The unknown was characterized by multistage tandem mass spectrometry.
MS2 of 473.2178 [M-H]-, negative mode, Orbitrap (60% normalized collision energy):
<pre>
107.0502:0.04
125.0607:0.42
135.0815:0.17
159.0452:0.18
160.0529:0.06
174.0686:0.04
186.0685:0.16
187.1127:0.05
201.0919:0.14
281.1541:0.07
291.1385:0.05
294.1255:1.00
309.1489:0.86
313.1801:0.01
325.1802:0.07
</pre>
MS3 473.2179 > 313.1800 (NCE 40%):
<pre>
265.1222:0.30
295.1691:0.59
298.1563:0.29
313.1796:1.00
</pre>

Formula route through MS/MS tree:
C26H33O8- -(C6H8O5)-> C20H25O3-
{"formula": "C26H34O8", "class": "Steroids and steroid derivatives / Pregnane steroids", "smiles": "CC1CC2C(C(O)CC3(C)C2CCC3(O)C(=O)COC(=O)CCC(=O)O)C2(C)C=CC(=O)C=C12", "name": "Methylprednisolone hemisuccinate"}
